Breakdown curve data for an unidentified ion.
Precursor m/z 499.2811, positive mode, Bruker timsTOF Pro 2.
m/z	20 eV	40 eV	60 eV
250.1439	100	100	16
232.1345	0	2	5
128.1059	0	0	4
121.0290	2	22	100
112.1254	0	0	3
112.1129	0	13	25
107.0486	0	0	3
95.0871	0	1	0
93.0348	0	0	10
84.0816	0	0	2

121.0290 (C7H5O2+) becomes the base peak at high energy, while 250.1439 (C14H20NO3+) holds that role at low energy.
Adduct: [2M+H]+
Fragments: 250.1439 C14H20NO3+; 121.0290 C7H5O2+; 112.1129 C7H14N+; 93.0348 C6H5O+
Formula: C14H19NO3
Smiles: C(O)C1C(C)CCCN1C(=O)c1cccc(O)c1
